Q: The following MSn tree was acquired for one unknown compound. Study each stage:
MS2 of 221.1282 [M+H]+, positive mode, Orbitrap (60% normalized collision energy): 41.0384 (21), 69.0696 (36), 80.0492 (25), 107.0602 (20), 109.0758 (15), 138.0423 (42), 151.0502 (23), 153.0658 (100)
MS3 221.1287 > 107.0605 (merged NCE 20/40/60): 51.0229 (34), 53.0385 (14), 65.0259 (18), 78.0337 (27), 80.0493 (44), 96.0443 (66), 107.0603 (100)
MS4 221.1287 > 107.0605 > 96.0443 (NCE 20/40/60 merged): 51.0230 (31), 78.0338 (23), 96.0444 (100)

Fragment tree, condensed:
C12H17N2O2+ -(C6H10O2)-> C6H7N2+
Best-fit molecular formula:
C12H16N2O2
Enter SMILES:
c1(N(C)C2CCCC2)cc(C(=O)O)ccn1
